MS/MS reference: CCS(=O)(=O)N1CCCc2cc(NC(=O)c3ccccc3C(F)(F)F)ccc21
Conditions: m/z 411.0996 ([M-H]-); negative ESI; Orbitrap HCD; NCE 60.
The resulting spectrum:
63.9619 [100] (O2S-)
64.9697 [6] (HO2S-)
93.0010 [88] (C2H5O2S-)
145.0264 [13] (C7H4F3-)
171.0557 [3] (C10H7N2O-)
